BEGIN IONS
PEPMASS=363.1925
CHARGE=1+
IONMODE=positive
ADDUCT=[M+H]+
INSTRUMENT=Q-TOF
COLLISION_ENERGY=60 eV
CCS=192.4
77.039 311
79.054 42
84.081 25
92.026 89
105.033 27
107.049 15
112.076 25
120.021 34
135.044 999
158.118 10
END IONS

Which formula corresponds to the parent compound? C19H26N2O5. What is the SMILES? CCOC(=O)C1CCN(C(=O)CCNC(=O)c2ccccc2OC)CC1. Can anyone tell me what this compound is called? ethyl 1-{3-[(2-methoxyphenyl)formamido]propanoyl}piperidine-4-carboxylate.
